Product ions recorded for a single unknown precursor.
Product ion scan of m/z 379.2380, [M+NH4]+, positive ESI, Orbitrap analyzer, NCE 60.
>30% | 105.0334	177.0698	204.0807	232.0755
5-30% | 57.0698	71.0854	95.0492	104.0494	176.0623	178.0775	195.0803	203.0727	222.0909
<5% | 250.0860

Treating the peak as [M+NH4]+ leaves a neutral of 379.2380 - 18.0338 = 361.2042 Da.
Candidate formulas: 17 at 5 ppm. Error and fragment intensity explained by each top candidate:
C24H27NO2 0.0 ppm, 84%
C15H29FN5O2P -0.3 ppm, 55%
C14H25F2N7O2 +1.1 ppm, 40%
C17H24FN7O +4.3 ppm, 43%
The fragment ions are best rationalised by C24H27NO2 (delta 0.0 ppm, RDBE 12).
The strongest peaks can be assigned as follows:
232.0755 C16H10NO+, loss of C8H21NO
204.0807 C15H10N+, loss of C9H21NO2
203.0727 C15H9N+, loss of C9H22NO2
177.0698 C14H9+, loss of C10H22N2O2
57.0698 C4H9+, loss of C20H22N2O2; butyl cation
Possible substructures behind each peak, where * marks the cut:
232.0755 *C(=O)C(C#N)=C(c1ccccc1)c1ccccc1
204.0807 *C(C#N)=C(c1ccccc1)c1ccccc1
203.0727 *C(C#N)=C(c1ccccc1)c1ccccc1
177.0698 *C(*)=C(c1ccccc1)c1ccccc1
What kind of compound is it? Diphenylmethanes
Assigned: Octocrylene / C24H27NO2 / CCCCC(CC)COC(=O)C(C#N)=C(c1ccccc1)c1ccccc1
